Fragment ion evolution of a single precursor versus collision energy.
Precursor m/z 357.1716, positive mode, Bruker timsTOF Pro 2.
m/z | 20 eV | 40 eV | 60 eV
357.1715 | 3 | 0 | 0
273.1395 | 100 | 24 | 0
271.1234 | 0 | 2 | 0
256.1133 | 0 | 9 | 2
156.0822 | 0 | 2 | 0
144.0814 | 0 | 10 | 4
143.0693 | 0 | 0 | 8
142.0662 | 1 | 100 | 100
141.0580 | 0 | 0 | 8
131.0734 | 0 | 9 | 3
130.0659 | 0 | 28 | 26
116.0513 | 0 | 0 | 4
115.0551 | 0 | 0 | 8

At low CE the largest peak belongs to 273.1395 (C19H17N2+); by high CE, 142.0662 (C10H8N+) is largest.
{"adduct": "[M+H]+", "fragments": "273.1395 C19H17N2+, 144.0814 C10H10N+, 142.0662 C10H8N+, 130.0659 C9H8N+", "formula": "C22H20N4O", "smiles": "Cc1nnc(C2Cc3ccccc3CN2Cc2cccc3cccnc23)o1", "name": "8-{[3-(5-methyl-1,3,4-oxadiazol-2-yl)-1,2,3,4-tetrahydroisoquinolin-2-yl]methyl}quinoline"}
